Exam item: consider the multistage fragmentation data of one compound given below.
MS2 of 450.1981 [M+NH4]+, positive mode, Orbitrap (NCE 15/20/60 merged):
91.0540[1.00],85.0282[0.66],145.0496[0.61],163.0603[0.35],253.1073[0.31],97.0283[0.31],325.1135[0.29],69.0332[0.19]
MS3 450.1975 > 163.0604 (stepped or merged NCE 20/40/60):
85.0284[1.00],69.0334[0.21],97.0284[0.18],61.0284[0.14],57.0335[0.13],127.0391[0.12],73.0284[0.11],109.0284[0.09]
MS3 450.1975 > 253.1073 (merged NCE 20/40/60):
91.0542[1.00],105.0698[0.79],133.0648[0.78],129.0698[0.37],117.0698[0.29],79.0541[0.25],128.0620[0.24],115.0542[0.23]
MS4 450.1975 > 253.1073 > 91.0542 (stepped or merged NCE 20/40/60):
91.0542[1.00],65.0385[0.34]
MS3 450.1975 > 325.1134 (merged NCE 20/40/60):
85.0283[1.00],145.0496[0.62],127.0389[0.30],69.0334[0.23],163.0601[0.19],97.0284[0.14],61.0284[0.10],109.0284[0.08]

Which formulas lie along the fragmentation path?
C19H32NO11+ -(C13H21NO6)-> C6H11O5+
C19H32NO11+ -(C6H15NO6)-> C13H17O5+ -(C6H10O5)-> C7H7+
C19H32NO11+ -(C7H11NO)-> C12H21O10+
Question: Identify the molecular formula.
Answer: C19H28O11
Question: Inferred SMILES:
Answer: OCC1OC(OCC2OC(OCc3ccccc3)C(O)C(O)C2O)C(O)C(O)C1O
Question: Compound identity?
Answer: Benzyl gentiobioside
Question: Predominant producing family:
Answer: Rosaceae
